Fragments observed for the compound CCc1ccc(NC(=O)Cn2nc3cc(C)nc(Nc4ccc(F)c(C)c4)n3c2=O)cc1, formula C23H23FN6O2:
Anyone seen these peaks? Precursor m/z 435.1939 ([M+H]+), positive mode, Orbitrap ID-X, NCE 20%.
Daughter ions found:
abundant (over 30%)	435.194
less abundant (5 to 30%)	160.076 / 233.120 / 250.108 / 259.099 / 271.099 / 286.110
low abundance (up to 5%)	314.105
